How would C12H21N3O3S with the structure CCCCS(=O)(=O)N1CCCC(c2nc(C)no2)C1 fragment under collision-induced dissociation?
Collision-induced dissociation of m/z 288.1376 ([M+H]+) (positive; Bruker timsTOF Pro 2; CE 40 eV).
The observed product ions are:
80.0496[17]
82.0652[36]
83.0241[19]
84.0808[27]
112.0218[23]
139.0870[100]
166.0980[31]
168.1139[16]
